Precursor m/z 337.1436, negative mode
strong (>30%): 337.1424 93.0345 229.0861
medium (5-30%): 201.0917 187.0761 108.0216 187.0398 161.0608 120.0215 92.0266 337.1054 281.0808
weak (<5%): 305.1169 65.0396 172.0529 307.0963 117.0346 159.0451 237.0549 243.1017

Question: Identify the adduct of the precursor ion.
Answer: [M-H]-
Question: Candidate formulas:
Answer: C21H22O4 (-2.8 ppm), C14H27O7P (+4.2 ppm), C9H20ClFN10O (+4.3 ppm); 28 CHNOPSFCl formulas within 5 ppm
Question: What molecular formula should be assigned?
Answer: C21H22O4
Question: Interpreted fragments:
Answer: 229.0861 C14H13O3-, 201.0917 C13H13O2-, 187.0761 C12H11O2-, 108.0216 C6H4O2-, 93.0345 C6H5O-
Question: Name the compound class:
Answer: Chalcones and dihydrochalcones
Question: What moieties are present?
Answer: ketone; phenol; methoxy; benzene ring
Question: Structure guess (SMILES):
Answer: C=CC(C)(C)c1cc(C=CC(=O)c2ccc(OC)cc2)c(O)cc1O
Question: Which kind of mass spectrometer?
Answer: Orbitrap ID-X, MSn scans merged into one pseudo-MS2
Question: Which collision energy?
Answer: stepped or merged NCE 20/40/45/60
